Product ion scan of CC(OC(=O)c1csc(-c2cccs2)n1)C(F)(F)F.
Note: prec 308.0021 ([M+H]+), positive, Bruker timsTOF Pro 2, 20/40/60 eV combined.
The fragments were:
#1 m/z = 122.0064; i = 58
#2 m/z = 124.0023; i = 3
#3 m/z = 134.0064; i = 2
#4 m/z = 138.9676; i = 2
#5 m/z = 165.9784; i = 15
#6 m/z = 193.9734; i = 100
#7 m/z = 195.9694; i = 10
#8 m/z = 308.0022; i = 7
Ion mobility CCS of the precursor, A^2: 161.4
